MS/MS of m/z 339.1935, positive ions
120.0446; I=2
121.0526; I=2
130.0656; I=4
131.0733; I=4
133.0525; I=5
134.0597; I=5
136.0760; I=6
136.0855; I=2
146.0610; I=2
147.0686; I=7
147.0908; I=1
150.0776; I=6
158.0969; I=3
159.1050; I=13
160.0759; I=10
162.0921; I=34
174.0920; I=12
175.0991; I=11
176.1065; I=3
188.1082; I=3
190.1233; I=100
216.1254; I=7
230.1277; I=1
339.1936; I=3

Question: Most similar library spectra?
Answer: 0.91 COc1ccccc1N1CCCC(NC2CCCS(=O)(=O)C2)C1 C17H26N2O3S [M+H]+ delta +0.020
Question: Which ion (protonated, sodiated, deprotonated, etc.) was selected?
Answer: [M+H]+
Question: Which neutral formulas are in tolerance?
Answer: C18H22N6O (+2.1 ppm), C22H26O3 (-5.8 ppm), C12H27ClN6O3 (+8.6 ppm); 35 CHNOPSFCl formulas within 10 ppm
Question: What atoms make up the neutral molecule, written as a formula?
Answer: C18H22N6O
Question: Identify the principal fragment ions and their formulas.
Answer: 190.1233 C12H16NO+; 175.0991 C9H11N4+; 174.0920 C11H12NO+; 162.0921 C10H12NO+; 159.1050 C11H13N+
Question: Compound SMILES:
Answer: C1CCN(c2ccccc2OC)CC1Nc1ccc2nnc(C)n2n1
Question: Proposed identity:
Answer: 1-(2-methoxyphenyl)-N-{3-methyl-[1,2,4]triazolo[4,3-b]pyridazin-6-yl}piperidin-3-amine
Question: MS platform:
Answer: Bruker timsTOF Pro 2
Question: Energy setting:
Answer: 40 eV
Question: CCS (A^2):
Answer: 186.4
